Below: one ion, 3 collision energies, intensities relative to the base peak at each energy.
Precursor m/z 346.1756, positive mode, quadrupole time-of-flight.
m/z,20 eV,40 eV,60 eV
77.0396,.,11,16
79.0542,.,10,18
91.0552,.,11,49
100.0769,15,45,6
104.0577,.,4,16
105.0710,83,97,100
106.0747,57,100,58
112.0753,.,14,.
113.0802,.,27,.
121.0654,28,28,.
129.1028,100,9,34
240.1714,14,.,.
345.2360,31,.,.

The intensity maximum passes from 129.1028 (C6H13N2O+) at low energy to 105.0710 (C8H9+) at high energy.
ADDUCT	[M+H]+
FRAGMENTS	129.1028 C6H13N2O+; 121.0654 C8H9O+; 112.0753 C6H10NO+; 105.0710 C8H9+; 100.0769 C5H10NO+; 91.0552 C7H7+; 79.0542 C6H7+; 77.0396 C6H5+
FORMULA	C18H23N3O4
SMILES	COc1ccccc1CCC(=O)N1CCOC(C)C1c1nc(C)no1
